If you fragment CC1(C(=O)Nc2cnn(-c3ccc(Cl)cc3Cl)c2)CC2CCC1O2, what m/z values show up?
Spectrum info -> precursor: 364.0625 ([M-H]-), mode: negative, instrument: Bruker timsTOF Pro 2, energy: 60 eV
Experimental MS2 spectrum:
Masse 127.0219, Int. 9; Masse 127.0329, Int. 4; Masse 161.9976, Int. 31; Masse 162.0010, Int. 7; Masse 172.9906, Int. 24 C9H2ClN2-
Masse 189.9944, Int. 100; Masse 191.0022, Int. 4; Masse 197.9762, Int. 81; Masse 201.0184, Int. 3; Masse 208.9681, Int. 12 C9H3Cl2N2-
Masse 209.0833, Int. 4; Masse 210.9823, Int. 2; Masse 224.9639, Int. 47; Masse 301.0808, Int. 12
CCS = 189.3
